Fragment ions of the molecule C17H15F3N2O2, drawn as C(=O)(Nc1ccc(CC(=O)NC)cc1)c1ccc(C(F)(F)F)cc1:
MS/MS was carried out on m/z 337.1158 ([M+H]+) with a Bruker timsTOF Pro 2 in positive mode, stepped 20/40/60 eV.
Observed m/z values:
|Ion m/z|abundance|
|:-:|:-:|
|145.0266|791|
|164.0511|125|
|173.0215|999|
|278.0792|288|
|289.1151|264|
|306.0741|154|
|337.1161|216|
